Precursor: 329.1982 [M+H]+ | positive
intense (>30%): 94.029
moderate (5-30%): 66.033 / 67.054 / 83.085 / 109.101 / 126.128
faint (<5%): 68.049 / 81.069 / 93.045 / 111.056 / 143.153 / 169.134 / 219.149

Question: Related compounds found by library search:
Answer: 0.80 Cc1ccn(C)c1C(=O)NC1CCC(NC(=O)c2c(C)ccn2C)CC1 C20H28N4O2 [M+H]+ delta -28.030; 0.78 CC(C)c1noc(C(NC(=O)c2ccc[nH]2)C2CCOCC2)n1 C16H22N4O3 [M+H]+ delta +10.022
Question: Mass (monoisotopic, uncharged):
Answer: 328.1899
Question: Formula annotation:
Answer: C18H24N4O2
Question: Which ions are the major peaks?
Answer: 126.128 C8H16N+; 109.101 C8H13+; 94.029 C5H4NO+
Question: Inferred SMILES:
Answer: O=C(NCC(NC(=O)c1ccc[nH]1)C1CCCCC1)c1ccc[nH]1
Question: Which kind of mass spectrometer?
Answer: Bruker timsTOF Pro 2
Question: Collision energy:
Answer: 60 eV
Question: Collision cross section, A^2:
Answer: 183.4
